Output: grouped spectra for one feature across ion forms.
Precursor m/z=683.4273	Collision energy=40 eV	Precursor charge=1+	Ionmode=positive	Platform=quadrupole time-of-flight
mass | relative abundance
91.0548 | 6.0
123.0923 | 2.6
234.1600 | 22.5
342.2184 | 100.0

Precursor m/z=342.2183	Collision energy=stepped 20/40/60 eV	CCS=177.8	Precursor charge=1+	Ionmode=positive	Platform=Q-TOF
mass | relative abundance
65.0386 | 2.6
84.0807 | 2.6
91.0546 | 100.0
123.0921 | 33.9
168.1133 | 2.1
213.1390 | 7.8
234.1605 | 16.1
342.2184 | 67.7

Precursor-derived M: 341.2100 from 683.4273 as [2M+H]+, 341.2110 from 342.2183 as [M+H]+.
Candidate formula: C20H27N3O2
Formula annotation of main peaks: from the [M+H]+ precursor, 234.1605 C13H20N3O+, 123.0921 C7H11N2+, 91.0546 C7H7+
Structure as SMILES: Cc1n[nH]c(C)c1C(C)C(=O)NC1CCCC1OCc1ccccc1
